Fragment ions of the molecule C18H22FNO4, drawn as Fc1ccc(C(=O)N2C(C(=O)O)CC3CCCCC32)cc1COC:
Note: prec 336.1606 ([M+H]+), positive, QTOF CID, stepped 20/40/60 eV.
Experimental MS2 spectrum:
107.0297,0.38 <C7H4F+>
109.0452,0.09 <C7H6F+>
124.1125,0.15 <C8H14N+>
137.0403,0.15 <C8H6FO+>
139.0558,0.04 <C8H8FO+>
167.0509,1.00 <C9H8FO2+>
290.1555,0.07 <C17H21FNO2+>
304.1345,0.03 <C17H19FNO3+>
336.1611,0.09 <C18H23FNO4+>
CCS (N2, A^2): 177.8
